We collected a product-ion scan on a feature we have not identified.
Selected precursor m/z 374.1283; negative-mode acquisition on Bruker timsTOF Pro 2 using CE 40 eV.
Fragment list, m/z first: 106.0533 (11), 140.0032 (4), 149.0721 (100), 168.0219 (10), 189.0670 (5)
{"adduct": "[M-H]-", "formula": "C19H22ClN3O3", "smiles": "COc1ccc(CN(C)CC(=O)Nc2ccc(NC(C)=O)cc2)cc1Cl"}
